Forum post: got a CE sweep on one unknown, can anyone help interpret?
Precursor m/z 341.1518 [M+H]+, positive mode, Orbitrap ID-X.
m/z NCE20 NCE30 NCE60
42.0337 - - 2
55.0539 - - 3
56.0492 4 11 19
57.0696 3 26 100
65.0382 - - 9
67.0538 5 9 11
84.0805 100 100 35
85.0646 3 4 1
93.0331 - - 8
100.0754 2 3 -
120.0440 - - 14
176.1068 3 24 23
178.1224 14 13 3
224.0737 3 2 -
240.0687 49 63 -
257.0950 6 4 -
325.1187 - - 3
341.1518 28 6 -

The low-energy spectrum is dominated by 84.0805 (C5H10N+), the high-energy spectrum by 57.0696 (C4H9+).
{"formula": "C16H24N2O4S", "smiles": "CC(C)(C)C(=O)Nc1ccc(S(=O)(=O)NCC2CCCO2)cc1"}
